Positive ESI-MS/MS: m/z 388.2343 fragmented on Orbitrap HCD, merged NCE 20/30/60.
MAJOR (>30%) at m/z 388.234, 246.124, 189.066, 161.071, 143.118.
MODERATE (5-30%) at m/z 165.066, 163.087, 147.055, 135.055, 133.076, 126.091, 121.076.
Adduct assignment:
[M+H]+
Anyone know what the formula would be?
C20H29N5O3
Major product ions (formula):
246.124 C13H16N3O2+; 189.066 C10H9N2O2+; 161.071 C9H9N2O+; 147.055 C8H7N2O+; 143.118 C7H15N2O+
Compute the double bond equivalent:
9
Which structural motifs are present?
amide, lactam, piperidine, imidazole
Annotation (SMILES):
Cn1cncc1C1C(C(=O)N2CCCC(CC(N)=O)C2)CCC(=O)N1C1CC1
